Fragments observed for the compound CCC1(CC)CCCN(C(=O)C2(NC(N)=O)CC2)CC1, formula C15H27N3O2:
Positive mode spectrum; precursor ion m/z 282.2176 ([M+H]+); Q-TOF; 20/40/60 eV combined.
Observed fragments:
| m/z | rel. int. |
|---|---|
| 84.0445 | 2 |
| 99.0556 | 7 |
| 127.0510 | 6 |
| 154.1596 | 5 |
| 156.1756 | 100 |
| 239.2128 | 44 |
| 265.1917 | 12 |
| 282.2183 | 7 |
CCS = 168.5
